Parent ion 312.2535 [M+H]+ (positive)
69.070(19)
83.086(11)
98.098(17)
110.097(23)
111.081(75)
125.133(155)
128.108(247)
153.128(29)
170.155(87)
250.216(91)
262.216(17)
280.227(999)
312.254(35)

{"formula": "C18H33NO3", "fragments": "280.227 C17H30NO2+; 128.108 C7H14NO+; 125.133 C9H17+", "neutral_losses": "CH4O (methanol) to 280.227", "groups": "amide, methoxy", "smiles": "COC1(C(C)NC(=O)C2CC(C)CC(C)(C)C2)CCOCC1", "instrument": "Bruker timsTOF Pro 2", "collision_energy": "20 eV", "ccs": "182.5"}
